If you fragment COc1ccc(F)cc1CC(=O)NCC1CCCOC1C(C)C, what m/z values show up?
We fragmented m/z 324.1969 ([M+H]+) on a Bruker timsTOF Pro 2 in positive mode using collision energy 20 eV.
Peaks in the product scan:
**Large (> 30 %)** 324.198, 184.078
**Medium (5–30 %)** 196.078, 168.083, 167.051, 158.155, 141.129, 139.056, 123.118
**Small (≤ 5 %)** 140.144, 81.071
CCS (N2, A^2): 175.4
